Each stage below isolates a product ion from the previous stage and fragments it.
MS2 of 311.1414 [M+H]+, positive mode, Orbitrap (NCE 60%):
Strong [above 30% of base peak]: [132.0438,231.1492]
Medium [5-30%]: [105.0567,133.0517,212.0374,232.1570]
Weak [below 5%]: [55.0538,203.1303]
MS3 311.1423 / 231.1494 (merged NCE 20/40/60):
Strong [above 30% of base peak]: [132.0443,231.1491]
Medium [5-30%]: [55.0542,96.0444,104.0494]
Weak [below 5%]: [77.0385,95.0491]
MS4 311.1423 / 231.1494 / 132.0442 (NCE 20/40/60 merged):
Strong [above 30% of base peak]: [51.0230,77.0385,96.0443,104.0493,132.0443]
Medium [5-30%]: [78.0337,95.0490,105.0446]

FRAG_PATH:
C15H23N2O3S+, minus CH4O2S gives C14H19N2O+, minus C6H13N gives C8H6NO+
Q: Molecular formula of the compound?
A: C15H22N2O3S
Q: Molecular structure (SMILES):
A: CN(c1ccc(C(=O)N2CCCCCC2)cc1)S(C)(=O)=O
Q: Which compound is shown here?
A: N-[4-(1-azepanylcarbonyl)phenyl]-N-methylmethanesulfonamide
